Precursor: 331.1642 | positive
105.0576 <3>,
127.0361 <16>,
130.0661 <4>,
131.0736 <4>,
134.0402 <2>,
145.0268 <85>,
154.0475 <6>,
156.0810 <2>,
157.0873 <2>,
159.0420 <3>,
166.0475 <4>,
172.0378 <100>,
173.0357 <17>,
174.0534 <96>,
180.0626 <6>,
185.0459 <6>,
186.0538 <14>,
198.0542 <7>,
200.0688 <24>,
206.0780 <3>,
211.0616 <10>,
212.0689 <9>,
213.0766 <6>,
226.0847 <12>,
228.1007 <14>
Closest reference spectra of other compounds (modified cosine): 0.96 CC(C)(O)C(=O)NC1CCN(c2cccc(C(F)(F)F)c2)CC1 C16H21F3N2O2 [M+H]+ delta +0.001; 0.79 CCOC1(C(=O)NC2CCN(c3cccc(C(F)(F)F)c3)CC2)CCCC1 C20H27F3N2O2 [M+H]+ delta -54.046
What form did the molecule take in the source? [M+H-H2O]+
Possible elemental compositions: C18H24N2O5 (-3.0 ppm), C9H26FN6O5P (-3.3 ppm), C21H26ClFO (+5.4 ppm), C11H26F2N4O4S (+9.2 ppm); 54 CHNOPSFCl formulas within 10 ppm
Top-ranked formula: C18H24N2O5
Determine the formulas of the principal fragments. 228.1007 C14H14NO2+; 200.0688 C12H10NO2+; 186.0538 C11H8NO2+; 174.0534 C10H8NO2+; 172.0378 C10H6NO2+
What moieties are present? carboxylic acid, amide, methoxy, benzene ring
Molecular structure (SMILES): COC(C)(C(=O)O)C(=O)Nc1ccc(C(=O)NC2CCCCC2)cc1
Instrument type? Bruker timsTOF Pro 2
Which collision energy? 60 eV
CCS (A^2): 175.8
